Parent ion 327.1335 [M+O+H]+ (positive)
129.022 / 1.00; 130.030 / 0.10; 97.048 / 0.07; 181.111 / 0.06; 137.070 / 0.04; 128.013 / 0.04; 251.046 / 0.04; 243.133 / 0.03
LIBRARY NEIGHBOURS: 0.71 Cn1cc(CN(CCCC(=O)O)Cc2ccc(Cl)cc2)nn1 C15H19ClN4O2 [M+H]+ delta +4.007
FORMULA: C13H19ClN6O
GROUPS: methoxy; tertiary amine; pyrrolidine; pyrazole; aryl chloride
SMILES: n1nn(C)cc1C1CN(Cc2c(Cl)cnn2C)CC1OC
INSTRUMENT: Bruker timsTOF Pro 2
COLLISION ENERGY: 40 eV
CCS: 171.1
